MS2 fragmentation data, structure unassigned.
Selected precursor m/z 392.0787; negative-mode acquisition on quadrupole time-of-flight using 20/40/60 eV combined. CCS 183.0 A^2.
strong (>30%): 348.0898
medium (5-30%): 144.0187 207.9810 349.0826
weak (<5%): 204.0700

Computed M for [M-H]-: 392.0787 + 1.0073 = 393.0860
Mass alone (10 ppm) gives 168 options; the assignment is C16H18F3NO5S, error +0.5 ppm, RDBE 7.
Formulas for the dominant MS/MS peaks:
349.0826 C14H17F2NO5S-, loss of C2F
348.0898 C15H17F3NO3S-, loss of carbon dioxide (CO2)
207.9810 C7H3F3O2S-, loss of C9H14NO3
144.0187 C7H3F3-, loss of C9H14NO5S
Fragmentation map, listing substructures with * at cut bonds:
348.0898 *c1ccc(S(=O)(=O)N2CCC3(CCOCC3)C2)cc1C(F)(F)F
207.9810 *c1ccc(S(*)(=O)=O)cc1C(F)(F)F
144.0187 *c1ccc(*)c(C(F)(F)F)c1
Confirmed: O=C(O)c1ccc(S(=O)(=O)N2CCC3(CCOCC3)C2)cc1C(F)(F)F (C16H18F3NO5S).
